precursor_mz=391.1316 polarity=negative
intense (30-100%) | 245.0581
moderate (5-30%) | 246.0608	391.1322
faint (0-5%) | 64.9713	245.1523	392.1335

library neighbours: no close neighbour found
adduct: [M-H]-
neutral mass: 392.1381
formula: C17H23F3N2O3S
name: 2-(2,3-dihydro-1-benzofuran-5-yl)-N-[1-(2,2,2-trifluoroethyl)piperidin-4-yl]ethane-1-sulfonamide
smiles: O=S(=O)(CCc1ccc2c(c1)CCO2)NC1CCN(CC(F)(F)F)CC1
instrument: Bruker timsTOF Pro 2
collision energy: 20 eV
ccs: 194.8
